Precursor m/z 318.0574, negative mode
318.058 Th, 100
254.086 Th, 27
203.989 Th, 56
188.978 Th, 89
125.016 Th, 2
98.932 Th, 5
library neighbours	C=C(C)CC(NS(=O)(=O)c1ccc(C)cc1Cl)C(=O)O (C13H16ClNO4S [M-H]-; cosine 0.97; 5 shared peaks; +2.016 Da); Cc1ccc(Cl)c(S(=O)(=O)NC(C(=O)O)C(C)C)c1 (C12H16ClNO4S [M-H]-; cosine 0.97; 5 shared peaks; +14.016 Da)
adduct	[M-H]-
candidate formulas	C13H18ClNO4S (+0.5 ppm), C10H20F2NO2PS2 (+1.8 ppm), C14H19ClFNS2 (+4.8 ppm), C10H17Cl2F2N3O2 (-6.0 ppm); 71 CHNOPSFCl formulas within 10 ppm
formula	C13H18ClNO4S
fragments	254.086 C12H16NO3S-, 203.989 C7H7ClNO2S-, 188.978 C7H6ClO2S-
smiles	Cc1cccc(S(=O)(=O)NC(CC(C)C)C(=O)O)c1Cl
instrument	Bruker timsTOF Pro 2
collision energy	20 eV
ccs	169.2
